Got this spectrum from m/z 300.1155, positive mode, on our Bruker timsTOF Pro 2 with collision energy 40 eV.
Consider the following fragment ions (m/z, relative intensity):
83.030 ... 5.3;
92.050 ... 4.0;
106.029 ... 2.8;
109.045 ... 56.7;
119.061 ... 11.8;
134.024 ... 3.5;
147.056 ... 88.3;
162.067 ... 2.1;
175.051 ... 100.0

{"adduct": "[M+H]+", "formula": "C16H14FN3O2", "smiles": "Cn1cc(C(=O)NCc2cccc(F)c2)c(-c2ccoc2)n1", "name": "N-[(3-fluorophenyl)methyl]-3-(furan-3-yl)-1-methyl-1H-pyrazole-4-carboxamide"}
